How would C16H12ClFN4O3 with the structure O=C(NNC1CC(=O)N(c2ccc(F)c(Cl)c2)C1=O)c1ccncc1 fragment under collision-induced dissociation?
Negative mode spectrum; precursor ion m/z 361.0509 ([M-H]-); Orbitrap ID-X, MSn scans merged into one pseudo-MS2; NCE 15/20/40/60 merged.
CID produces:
Intense: m/z 41.9982 [CNO-] 57.0091 [CHN2O-] 136.0509 239.0021
Moderate: m/z 65.9982 [C3NO-] 78.0346 [C5H4N-] 96.0087 [C4H2NO2-] 168.0014 [C8H4ClFN-]
Faint: m/z 41.0030 [C2HO-] 121.0400 [C6H5N2O-] 216.0407 [C10H6N3O3-]
